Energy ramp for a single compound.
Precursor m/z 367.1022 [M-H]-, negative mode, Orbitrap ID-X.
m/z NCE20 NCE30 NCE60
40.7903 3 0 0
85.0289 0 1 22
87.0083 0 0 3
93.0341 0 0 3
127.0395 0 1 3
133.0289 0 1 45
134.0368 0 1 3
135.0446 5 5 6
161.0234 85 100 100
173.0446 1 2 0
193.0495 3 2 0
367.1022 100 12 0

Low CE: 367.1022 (C17H19O9-) most intense. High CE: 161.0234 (C9H5O3-) most intense.
Q: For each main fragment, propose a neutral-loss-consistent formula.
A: 161.0234 C9H5O3-, 133.0289 C8H5O2-, 85.0289 C4H5O2-
Q: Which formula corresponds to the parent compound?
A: C17H20O9
Q: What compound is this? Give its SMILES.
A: COC(=O)C1(O)CC(O)C(O)C(OC(=O)C=Cc2ccc(O)c(O)c2)C1
Q: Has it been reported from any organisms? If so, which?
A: Sinoadina racemosa, Chimarrhis turbinata, Centaurea bracteata and others
